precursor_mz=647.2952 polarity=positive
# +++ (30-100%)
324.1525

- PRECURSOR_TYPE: [2M+H]+
- neutral_monoisotopic_mass: 323.1445
- Candidate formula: C16H19F2N3O2
- Which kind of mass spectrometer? Bruker timsTOF Pro 2
- Collision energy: 20 eV
- Collision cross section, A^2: 249.3
